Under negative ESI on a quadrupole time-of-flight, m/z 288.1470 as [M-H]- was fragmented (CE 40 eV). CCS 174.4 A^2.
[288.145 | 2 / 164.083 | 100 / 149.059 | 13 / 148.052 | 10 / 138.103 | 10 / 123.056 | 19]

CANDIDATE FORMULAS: C14H19N5O2 (+1.4 ppm), C12H24N3O3P (-4.3 ppm), C13H24ClN3O2 (-4.9 ppm), C12H18F3N5 (+9.8 ppm); 12 CHNOPSFCl formulas within 10 ppm
FORMULA: C14H19N5O2
SMILES: Cc1n[nH]c(=O)c(C(=O)Nc2cc(C(C)(C)C)n[nH]2)c1C
